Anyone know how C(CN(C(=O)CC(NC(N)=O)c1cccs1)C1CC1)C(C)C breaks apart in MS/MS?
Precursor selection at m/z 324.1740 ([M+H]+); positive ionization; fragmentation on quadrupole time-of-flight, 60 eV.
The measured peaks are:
112.0226; 100% C5H6NS+ / 109.0111; 82% C6H5S+ / 85.0107; 35% C4H5S+ / 97.0114; 24% C5H5S+ / 137.0057; 22% C7H5OS+ / 98.0596; 21% C5H8NO+ / 70.0648; 21% C4H8N+ / 91.0545; 5% C7H7+
